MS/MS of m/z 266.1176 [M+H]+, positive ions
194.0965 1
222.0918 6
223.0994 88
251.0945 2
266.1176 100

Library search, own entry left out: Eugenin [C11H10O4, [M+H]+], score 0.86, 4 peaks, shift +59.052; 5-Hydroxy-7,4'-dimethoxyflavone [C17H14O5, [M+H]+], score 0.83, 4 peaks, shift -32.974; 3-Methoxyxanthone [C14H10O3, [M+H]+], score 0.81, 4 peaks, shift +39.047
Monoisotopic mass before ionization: 265.1103
Empirical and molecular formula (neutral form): C17H15NO2
Give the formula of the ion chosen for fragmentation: C17H16NO2+
What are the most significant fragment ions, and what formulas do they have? 223.0994 C15H13NO+, 222.0918 C15H12NO+
Compound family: Quinolines and derivatives / Phenylquinolines
Structure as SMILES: COc1ccc2c(-c3ccc(O)c(C)c3)ccnc2c1
MS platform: Orbitrap ID-X
Energy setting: merged NCE 20/60
